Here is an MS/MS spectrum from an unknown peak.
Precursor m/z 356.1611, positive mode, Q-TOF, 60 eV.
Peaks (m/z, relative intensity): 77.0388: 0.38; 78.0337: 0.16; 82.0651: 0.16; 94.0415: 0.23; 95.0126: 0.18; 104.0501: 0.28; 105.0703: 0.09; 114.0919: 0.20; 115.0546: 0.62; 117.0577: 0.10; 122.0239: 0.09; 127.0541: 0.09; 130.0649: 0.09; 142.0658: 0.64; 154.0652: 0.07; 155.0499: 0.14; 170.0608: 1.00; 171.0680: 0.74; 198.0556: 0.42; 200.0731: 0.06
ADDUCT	[M+H]+
FORMULA	C19H21N3O4
SMILES	COCC1(C(N)=O)CCCN1C(=O)c1ccc(Oc2ccccc2)nc1
